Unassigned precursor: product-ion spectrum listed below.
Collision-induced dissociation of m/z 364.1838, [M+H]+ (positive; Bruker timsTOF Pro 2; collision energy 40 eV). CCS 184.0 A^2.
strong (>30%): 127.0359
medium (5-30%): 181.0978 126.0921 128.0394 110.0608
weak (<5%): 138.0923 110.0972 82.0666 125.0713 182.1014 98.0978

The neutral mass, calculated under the [M+H]+ assumption, is 364.1838 - 1.0073 = 363.1765 Da.
Accurate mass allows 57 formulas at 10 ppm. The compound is C19H23F2N3O2 (+1.9 ppm, 9 rings plus double bonds).
Proposed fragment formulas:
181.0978 C9H13N2O2+, loss of C10H11F2N
127.0359 C7H5F2+, loss of C12H19N3O2
126.0921 C7H12NO+, loss of C12H12F2N2O
110.0972 C7H12N+, loss of C12H12F2N2O2
Structural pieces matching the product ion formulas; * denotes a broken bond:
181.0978 *C(=O)NCc1c(CC)noc1CC
127.0359 *Cc1ccc(F)cc1F
126.0921 *c1c(CC)noc1CC
Final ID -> CCc1noc(CC)c1CNC(=O)N(Cc1ccc(F)cc1F)C1CC1 | C19H23F2N3O2
